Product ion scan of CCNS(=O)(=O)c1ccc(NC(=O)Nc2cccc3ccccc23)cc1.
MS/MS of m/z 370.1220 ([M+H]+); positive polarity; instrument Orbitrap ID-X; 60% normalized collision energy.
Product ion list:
strong (>30%): 144.081 [C10H10N+]
medium (5-30%): 155.060 [C10H7N2+] 145.065 143.073 [C10H9N+] 117.070 108.044 93.057 [C6H7N+] 92.049 [C6H6N+]
weak (<5%): 201.070 [C8H13N2O2S+] 142.065 [C10H8N+]
